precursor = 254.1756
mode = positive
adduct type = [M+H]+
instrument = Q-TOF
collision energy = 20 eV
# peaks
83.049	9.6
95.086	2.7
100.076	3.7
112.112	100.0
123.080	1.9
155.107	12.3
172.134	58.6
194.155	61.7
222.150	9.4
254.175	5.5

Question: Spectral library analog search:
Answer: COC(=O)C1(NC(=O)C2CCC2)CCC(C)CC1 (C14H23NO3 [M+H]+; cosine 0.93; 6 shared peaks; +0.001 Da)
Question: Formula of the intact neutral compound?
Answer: C14H23NO3
Question: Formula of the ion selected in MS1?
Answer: C14H24NO3+
Question: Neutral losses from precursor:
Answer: CH4O (methanol) to 222.150
Question: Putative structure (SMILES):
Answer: COC(=O)C1(NC(=O)C2CCC2)CCCCCC1
Question: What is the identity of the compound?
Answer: methyl 1-cyclobutaneamidocycloheptane-1-carboxylate
